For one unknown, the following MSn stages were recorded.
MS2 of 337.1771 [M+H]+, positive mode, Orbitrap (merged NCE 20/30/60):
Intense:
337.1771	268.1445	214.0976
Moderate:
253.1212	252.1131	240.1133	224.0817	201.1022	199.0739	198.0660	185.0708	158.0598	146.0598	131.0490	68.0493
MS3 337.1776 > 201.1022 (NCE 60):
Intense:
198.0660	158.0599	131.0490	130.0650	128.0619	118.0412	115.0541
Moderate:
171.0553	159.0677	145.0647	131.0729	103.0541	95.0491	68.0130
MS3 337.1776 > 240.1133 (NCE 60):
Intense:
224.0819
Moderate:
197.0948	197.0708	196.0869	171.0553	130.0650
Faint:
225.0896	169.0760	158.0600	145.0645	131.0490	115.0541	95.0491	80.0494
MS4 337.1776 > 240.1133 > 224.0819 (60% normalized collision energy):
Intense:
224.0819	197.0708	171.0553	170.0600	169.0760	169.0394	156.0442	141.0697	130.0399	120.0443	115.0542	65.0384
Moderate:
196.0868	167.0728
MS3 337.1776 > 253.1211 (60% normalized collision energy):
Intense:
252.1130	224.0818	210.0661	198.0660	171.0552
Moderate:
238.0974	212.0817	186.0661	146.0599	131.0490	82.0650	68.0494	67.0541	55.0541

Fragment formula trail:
C18H21N6O+ -(C4H7N3)-> C14H14N3O+ -(CH4)-> C13H10N3O+
C18H21N6O+ -(C3H6N3)-> C15H15N3O+
formula	C18H20N6O
smiles	COc1ccccc1-c1ccc(N2CCC(n3ccnn3)CC2)nn1
